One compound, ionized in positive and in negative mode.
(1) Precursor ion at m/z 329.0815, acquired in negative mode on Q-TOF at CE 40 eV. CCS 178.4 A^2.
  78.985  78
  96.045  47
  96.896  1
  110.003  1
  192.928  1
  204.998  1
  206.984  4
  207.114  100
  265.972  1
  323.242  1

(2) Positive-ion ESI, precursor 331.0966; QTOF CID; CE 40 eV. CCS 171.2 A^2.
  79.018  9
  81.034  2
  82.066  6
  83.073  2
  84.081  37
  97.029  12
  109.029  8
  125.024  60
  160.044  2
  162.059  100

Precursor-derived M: 330.0888 from 329.0815 as [M-H]-, 330.0893 from 331.0966 as [M+H]+.
FORMULA	C13H18N2O6S
FRAGMENTS	from the [M+H]+ precursor, 162.059 C6H12NO2S+; 125.024 C6H5O3+; 97.029 C5H5O2+; 84.081 C5H10N+; 79.018 C5H3O+
SMILES	CS(=O)(=O)N1CCCCC1C(=O)NCc1ccc(C(=O)O)o1
